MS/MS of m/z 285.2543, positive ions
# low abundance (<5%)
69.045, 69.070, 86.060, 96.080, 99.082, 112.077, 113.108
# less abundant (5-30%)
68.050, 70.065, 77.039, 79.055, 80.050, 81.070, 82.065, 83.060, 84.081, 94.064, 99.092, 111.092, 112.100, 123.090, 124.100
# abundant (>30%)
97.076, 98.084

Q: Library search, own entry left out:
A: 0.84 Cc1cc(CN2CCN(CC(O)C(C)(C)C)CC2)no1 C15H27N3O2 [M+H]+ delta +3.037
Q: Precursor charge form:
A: [M+H]+
Q: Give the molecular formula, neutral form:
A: C16H32N2O2
Q: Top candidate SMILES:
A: CC(C)(C)C(O)CN1CCN(CC2CCCCO2)CC1
Q: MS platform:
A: Bruker timsTOF Pro 2
Q: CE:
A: 60 eV
Q: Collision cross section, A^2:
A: 178.2
